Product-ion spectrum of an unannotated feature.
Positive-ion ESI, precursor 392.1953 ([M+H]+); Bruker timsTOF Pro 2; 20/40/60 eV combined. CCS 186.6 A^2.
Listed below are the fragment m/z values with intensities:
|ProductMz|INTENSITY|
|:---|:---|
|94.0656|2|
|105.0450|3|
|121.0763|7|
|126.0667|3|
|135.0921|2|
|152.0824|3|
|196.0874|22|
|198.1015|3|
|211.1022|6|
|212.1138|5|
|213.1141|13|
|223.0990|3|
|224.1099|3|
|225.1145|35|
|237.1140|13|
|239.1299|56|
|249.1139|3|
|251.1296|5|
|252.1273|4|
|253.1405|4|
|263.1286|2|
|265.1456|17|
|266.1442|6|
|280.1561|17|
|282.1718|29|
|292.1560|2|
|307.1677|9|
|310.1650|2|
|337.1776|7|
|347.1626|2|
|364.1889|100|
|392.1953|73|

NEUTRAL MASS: 391.1869
PRECURSOR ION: C19H22N9O+
FORMULA: C19H21N9O
SMILES: O=C(Cn1cnnn1)N1CCN(c2nc(-c3cccnc3)nc3c2CCC3)CC1
